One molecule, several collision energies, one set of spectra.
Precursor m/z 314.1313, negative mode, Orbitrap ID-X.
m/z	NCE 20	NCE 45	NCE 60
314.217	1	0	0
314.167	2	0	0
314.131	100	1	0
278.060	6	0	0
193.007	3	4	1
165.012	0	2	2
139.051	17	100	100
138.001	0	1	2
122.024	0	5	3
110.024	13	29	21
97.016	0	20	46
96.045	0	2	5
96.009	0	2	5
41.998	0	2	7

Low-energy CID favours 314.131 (C14H18F2N3O3-), whereas high-energy CID favours 139.051 (C6H7N2O2-).
Adduct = [M-H]-
Fragments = 139.051 C6H7N2O2-; 110.024 C5H4NO2-; 97.016 C4H3NO2-
Formula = C14H19F2N3O3
Smiles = O=C1NC(=O)C2CN(C(=O)NCC3CCCCC3(F)F)CC12
Name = (3aR,6aS)-N-[(2,2-difluorocyclohexyl)methyl]-4,6-dioxo-octahydropyrrolo[3,4-c]pyrrole-2-carboxamide
